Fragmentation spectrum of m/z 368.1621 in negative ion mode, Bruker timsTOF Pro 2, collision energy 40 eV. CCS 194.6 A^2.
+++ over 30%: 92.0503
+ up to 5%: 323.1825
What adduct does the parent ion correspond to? [M+HCOO]-. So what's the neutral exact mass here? 323.1634. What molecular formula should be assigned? C19H21N3O2. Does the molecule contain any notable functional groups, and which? amide, lactam, benzene ring, pyridine. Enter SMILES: Cc1ccc(CN2CCC(NC(=O)Cc3ccncc3)C2=O)cc1.
